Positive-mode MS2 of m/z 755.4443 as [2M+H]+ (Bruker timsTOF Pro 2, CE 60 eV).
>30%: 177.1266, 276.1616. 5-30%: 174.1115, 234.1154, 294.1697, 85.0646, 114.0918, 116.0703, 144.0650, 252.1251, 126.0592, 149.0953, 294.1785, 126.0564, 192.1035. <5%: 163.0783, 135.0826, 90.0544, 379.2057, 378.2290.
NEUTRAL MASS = 377.2202
FORMULA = C21H31NO5
GROUPS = carboxylic acid; amide; benzene ring
SMILES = Cc1ccc(C(C)C)c(OC(C)C(=O)N(CCC(=O)O)C2CCOCC2)c1
